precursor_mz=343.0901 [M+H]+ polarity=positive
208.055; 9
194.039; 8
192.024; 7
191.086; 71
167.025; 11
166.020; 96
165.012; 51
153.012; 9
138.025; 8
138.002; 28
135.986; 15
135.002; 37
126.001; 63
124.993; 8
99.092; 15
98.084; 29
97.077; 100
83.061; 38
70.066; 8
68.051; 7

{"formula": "C13H18N4O3S2", "fragments": "191.086 C7H15N2O2S+; 166.020 C7H6N2OS+; 165.012 C7H5N2OS+; 135.986 C6H2NOS+; 135.002 C6H3N2S+; 99.092 C5H11N2+; 97.077 C5H9N2+; 83.061 C4H7N2+", "smiles": "CCS(=O)(=O)N1CCN(Cc2nc3ccsc3c(=O)[nH]2)CC1", "instrument": "Bruker timsTOF Pro 2", "collision_energy": "60 eV", "ccs": "172.3"}
